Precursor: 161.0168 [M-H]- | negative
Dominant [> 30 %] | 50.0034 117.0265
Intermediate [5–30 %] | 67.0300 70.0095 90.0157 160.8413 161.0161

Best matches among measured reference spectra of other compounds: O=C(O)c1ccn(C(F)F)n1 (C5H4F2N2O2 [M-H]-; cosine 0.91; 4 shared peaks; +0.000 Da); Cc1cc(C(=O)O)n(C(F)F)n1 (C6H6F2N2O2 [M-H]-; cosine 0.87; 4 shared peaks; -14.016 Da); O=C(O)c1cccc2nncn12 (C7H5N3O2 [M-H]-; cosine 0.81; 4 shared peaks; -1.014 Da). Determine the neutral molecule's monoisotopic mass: 162.0241. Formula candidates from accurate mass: C5H4F2N2O2 (0.0 ppm), C10H7Cl (+2.8 ppm), C6H8FO2P (-3.2 ppm); 4 CHNOPSFCl formulas within 5 ppm. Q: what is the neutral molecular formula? C5H4F2N2O2. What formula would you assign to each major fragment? 117.0265 C4H3F2N2-; 67.0300 C3H3N2-; 50.0034 C3N-. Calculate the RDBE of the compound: 4. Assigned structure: O=C(O)c1ccnn1C(F)F. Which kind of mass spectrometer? Orbitrap ID-X, MSn scans merged into one pseudo-MS2. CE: NCE 15/20/40/60 merged.
